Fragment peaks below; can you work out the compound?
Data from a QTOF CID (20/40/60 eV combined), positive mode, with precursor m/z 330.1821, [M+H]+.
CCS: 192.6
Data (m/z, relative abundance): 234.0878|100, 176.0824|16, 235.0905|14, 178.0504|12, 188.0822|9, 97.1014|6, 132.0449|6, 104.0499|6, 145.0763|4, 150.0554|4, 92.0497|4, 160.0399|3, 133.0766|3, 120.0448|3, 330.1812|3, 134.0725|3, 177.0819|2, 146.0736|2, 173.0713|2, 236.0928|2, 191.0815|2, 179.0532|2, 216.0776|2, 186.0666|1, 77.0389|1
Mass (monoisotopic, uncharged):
329.1739
The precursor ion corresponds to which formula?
C18H24N3O3+
Can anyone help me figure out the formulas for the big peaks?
234.0878 C11H12N3O3+, 188.0822 C10H10N3O+, 176.0824 C9H10N3O+, 150.0554 C8H8NO2+, 132.0449 C8H6NO+, 104.0499 C7H6N+, 97.1014 C7H13+, 92.0497 C6H6N+
Give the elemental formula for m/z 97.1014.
C7H13+
Interpret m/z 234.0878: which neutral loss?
C7H12
Formula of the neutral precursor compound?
C18H23N3O3
Equivalents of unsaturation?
9
What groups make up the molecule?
amide; benzene ring
Assigned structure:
Cc1nnc(-c2cccc(NC(=O)COC3CCCC(C)C3)c2)o1
